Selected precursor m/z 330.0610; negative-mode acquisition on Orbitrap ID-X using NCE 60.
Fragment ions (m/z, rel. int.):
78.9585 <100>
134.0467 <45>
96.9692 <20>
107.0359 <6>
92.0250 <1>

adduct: [M-H]-
formula: C10H14N5O6P
class: Nucleosides, nucleotides, and analogues > Purine nucleotides > Purine deoxyribonucleotides
smiles: C(OP(=O)(O)O)C1OC(n2cnc3c(N)ncnc32)CC1O
main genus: Homo
